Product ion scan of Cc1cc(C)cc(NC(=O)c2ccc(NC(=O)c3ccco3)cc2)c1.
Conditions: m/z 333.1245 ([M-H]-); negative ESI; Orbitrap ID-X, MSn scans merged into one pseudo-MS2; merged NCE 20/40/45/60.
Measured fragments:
[41.0029, 2]
[41.9984, 23] = CNO-
[49.0080, 3] = C4H-
[67.0185, 17] = C4H3O-
[75.0239, 5] = C6H3-
[92.0505, 55] = C6H6N-
[118.0298, 22] = C7H4NO-
[146.0609, 3] = C9H8NO-
[222.0921, 2] = C15H12NO-
[265.0978, 100] = C16H13N2O2-
[333.1238, 89] = C20H17N2O3-
